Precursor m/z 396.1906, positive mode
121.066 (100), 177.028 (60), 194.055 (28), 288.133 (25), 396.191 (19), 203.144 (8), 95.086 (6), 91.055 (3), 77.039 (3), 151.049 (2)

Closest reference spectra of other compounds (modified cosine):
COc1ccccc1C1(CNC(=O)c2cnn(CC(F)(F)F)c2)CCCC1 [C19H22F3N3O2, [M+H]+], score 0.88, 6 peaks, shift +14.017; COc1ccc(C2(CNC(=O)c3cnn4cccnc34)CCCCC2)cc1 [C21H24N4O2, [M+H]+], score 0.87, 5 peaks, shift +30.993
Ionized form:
[M+H]+
Give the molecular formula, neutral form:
C20H24F3N3O2
Determine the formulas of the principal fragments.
288.133 C13H17F3N3O+, 194.055 C6H7F3N3O+, 177.028 C6H4F3N2O+, 95.086 C7H11+
Anything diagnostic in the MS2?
77.039 = phenyl
Write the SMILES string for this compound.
COc1ccc(C2(CNC(=O)c3cnn(CC(F)(F)F)c3)CCCCC2)cc1
MS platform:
Bruker timsTOF Pro 2
Collision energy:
stepped 20/40/60 eV
CCS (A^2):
192.6
